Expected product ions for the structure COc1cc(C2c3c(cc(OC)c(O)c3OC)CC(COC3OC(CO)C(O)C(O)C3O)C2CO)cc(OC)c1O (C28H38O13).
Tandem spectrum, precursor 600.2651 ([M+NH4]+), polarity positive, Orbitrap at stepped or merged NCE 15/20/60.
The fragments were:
"129.0700","4"
"131.0856","6"
"157.0649","3" [C11H9O+]
"159.0806","13" [C11H11O+]
"161.0963","4"
"171.0807","3"
"187.0757","10" [C12H11O2+]
"189.0913","5" [C12H13O2+]
"204.0785","6" [C12H12O3+]
"231.1021","3" [C14H15O3+]
"249.1124","100" [C14H17O4+]
"251.1280","7" [C14H19O4+]
"267.1228","45" [C14H19O5+]
